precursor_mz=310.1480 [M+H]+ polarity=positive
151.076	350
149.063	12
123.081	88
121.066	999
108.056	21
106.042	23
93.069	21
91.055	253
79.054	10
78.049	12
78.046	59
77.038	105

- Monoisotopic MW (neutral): 309.1399
- Suggest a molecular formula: C16H23NO3S
- Diagnostic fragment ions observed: 91.055 = benzyl/tropylium, 77.038 = phenyl
- What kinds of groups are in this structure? amide, methoxy, thioether, benzene ring
- Structure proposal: COc1ccc(OC)c(CN(C(=O)C(C)SC)C2CC2)c1
- Molecule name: N-cyclopropyl-N-[(2,5-dimethoxyphenyl)methyl]-2-(methylsulfanyl)propanamide
- Instrument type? Bruker timsTOF Pro 2
- CE: 40 eV
- Collision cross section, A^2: 272.2
